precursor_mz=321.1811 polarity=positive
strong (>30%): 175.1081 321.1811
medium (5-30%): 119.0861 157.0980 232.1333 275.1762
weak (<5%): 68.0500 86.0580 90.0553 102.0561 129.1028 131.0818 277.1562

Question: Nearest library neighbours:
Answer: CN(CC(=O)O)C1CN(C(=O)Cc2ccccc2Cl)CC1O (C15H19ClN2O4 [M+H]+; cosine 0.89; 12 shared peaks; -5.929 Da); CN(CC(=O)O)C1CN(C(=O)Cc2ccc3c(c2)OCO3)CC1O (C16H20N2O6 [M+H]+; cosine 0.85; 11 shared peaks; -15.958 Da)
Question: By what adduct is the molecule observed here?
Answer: [M+H]+
Question: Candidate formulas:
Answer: C17H24N2O4 (+0.7 ppm), C11H25N6O3P (+3.9 ppm), C16H27F2O2P (+6.7 ppm), C17H24F4O (-7.8 ppm), C20H26ClF (+9.7 ppm); 27 CHNOPSFCl formulas within 10 ppm
Question: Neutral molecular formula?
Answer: C17H24N2O4
Question: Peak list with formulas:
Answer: 275.1762 C16H23N2O2+; 232.1333 C14H18NO2+; 175.1081 C7H15N2O3+; 157.0980 C7H13N2O2+; 129.1028 C6H13N2O+; 119.0861 C9H11+; 68.0500 C4H6N+
Question: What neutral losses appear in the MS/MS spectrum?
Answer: CH2O2 (formic acid (or H2O + CO)) to 275.1762
Question: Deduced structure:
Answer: Cc1ccc(C)c(CC(=O)N2CC(O)C(N(C)CC(=O)O)C2)c1
Question: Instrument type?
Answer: Bruker timsTOF Pro 2
Question: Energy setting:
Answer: 20 eV
Question: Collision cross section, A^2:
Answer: 176.0
